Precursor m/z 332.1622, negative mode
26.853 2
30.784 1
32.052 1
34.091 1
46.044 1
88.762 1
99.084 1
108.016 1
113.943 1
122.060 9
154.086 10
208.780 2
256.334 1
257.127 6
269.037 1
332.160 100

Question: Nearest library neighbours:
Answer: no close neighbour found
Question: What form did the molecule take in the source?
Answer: [M-H]-
Question: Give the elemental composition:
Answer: C17H23N3O4
Question: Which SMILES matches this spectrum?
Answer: CNC(=O)C12CCOCC1CN(C(=O)c1coc(C3CCC3)n1)C2
Question: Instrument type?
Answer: Bruker timsTOF Pro 2
Question: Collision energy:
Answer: stepped 20/40/60 eV
Question: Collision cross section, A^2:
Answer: 188.8
